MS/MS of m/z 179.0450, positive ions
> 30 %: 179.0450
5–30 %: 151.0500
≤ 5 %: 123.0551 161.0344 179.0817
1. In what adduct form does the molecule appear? [M+H]+
2. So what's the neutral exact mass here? 178.0378
3. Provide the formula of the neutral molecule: C8H6N2O3
4. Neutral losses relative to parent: CO (carbon monoxide) to 151.0500
5. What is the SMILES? O=C1Cc2c(C(=O)O)ccnc2N1
6. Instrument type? Orbitrap ID-X
7. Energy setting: NCE 20%
